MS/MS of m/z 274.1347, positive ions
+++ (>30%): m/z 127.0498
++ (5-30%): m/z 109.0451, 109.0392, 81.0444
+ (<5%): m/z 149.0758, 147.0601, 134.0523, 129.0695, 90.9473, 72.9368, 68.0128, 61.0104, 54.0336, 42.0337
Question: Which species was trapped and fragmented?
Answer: [M+H]+
Question: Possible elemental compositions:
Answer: C15H16FN3O (-1.2 ppm), C7H18ClF2N7 (-2.2 ppm), C10H16F5N3 (+3.6 ppm), C17H20ClN (-3.7 ppm), C8H13F2N9 (+4.5 ppm); 7 CHNOPSFCl formulas within 5 ppm
Question: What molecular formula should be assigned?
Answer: C15H16FN3O
Question: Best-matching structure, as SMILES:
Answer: Cn1cnc(C(=O)N2CCCC2c2ccc(F)cc2)c1
Question: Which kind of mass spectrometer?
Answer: Orbitrap ID-X
Question: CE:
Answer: NCE 60%
